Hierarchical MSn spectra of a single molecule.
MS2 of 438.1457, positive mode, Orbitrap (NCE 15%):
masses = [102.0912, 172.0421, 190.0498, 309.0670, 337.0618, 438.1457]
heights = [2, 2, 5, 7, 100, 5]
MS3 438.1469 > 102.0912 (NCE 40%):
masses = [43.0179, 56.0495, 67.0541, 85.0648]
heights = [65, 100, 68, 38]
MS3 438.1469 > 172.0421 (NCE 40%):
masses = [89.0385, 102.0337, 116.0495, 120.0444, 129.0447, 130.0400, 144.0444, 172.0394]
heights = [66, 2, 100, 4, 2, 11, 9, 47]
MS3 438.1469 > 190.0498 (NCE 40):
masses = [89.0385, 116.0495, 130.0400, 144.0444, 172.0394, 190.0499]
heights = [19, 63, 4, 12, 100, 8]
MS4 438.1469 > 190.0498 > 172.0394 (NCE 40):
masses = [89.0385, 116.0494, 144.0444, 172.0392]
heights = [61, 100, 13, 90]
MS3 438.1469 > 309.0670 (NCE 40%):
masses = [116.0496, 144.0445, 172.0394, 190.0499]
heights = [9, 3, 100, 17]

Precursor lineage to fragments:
C23H21FN3O5+ -(C18H9FN2O4)-> C5H12NO+
C23H21FN3O5+ -(C6H11NO2)-> C17H10FN2O3+
{"adduct": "[M+H]+", "formula": "C23H20FN3O5", "smiles": "O=C(Cn1c(=O)n(-c2ccc(F)cc2)c(=O)c2oc3ccccc3c21)NCC1CCCO1"}
